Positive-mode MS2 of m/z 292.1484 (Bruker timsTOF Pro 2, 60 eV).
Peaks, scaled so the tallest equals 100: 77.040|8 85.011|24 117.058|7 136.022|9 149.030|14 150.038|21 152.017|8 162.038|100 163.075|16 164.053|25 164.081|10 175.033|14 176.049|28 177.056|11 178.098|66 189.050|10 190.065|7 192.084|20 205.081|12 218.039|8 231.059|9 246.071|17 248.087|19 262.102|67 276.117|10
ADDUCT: [M+H]+
NEUTRAL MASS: 291.1405
PRECURSOR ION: C15H22N3OS+
FRAGMENTS: 276.117 C14H18N3OS+, 262.102 C13H16N3OS+, 248.087 C12H14N3OS+
FORMULA: C15H21N3OS
RDBE: 7
GROUPS: thiazole
SMILES: CCc1n[nH]c(=O)c(-c2nc(C(C)CC)cs2)c1CC
